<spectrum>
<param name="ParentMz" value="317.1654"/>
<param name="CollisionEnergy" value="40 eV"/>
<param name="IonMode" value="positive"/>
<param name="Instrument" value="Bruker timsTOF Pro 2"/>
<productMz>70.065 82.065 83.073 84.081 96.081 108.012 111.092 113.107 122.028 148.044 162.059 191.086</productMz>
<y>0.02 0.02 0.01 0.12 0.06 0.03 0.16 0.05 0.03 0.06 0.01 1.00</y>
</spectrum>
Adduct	[M+H]+
Candidate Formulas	C19H25O2P (-3.5 ppm), C13H24N4O3S (+3.8 ppm), C16H20F4N2 (+5.9 ppm); 35 CHNOPSFCl formulas within 10 ppm
Formula	C13H24N4O3S
Smiles	CC(C)(C)c1nc(CN2CCCC(NS(C)(=O)=O)C2)no1
